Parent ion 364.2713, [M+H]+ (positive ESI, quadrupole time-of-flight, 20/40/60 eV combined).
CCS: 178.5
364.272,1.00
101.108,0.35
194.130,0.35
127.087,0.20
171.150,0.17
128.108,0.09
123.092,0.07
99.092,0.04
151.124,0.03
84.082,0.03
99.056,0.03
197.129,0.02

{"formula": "C19H33N5O2", "smiles": "Cc1nn(C)c(C)c1CCCNC(=O)N1CCCN(C(=O)C(C)C)CC1", "name": "4-(2-methylpropanoyl)-N-[3-(1,3,5-trimethyl-1H-pyrazol-4-yl)propyl]-1,4-diazepane-1-carboxamide"}
